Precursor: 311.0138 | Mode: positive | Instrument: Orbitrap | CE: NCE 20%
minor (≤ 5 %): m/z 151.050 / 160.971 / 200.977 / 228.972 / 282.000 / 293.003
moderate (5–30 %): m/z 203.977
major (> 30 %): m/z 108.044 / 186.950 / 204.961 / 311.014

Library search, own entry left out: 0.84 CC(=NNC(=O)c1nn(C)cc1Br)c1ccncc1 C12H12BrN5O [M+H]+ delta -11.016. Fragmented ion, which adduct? [M+H]+. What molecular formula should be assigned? C11H11BrN4O2. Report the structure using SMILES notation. Cc1ccc(C=NNC(=O)c2c(Br)cnn2C)o1.
